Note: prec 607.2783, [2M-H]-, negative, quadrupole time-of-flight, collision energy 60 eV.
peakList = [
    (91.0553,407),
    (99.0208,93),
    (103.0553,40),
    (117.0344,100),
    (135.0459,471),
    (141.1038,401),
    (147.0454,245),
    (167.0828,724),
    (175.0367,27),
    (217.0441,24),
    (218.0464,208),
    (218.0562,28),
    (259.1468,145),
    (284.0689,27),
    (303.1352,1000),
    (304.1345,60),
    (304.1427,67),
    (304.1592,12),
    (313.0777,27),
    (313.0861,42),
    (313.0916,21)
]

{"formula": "C16H20N2O4", "groups": "carboxylic acid, amide, benzene ring, piperidine", "smiles": "O=C(Cc1cccc(C(=O)O)c1)NCC(=O)N1CCCCC1"}
